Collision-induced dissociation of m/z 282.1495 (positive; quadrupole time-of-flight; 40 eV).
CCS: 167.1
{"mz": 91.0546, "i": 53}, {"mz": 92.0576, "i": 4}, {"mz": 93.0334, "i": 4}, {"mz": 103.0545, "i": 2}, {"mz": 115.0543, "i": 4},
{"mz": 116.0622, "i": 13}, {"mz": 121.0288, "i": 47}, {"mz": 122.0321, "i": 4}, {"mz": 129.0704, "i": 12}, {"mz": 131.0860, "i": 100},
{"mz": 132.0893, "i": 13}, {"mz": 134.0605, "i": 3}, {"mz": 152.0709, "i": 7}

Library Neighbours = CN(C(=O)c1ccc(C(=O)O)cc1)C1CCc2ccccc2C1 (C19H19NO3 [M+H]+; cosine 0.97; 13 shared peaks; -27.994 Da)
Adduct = [M+H]+
Formula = C18H19NO2
Rdbe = 10
Groups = amide, phenol, benzene ring
Smiles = CN(C(=O)c1ccccc1O)C1CCc2ccccc2C1
Name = 2-hydroxy-N-methyl-N-(1,2,3,4-tetrahydronaphthalen-2-yl)benzamide
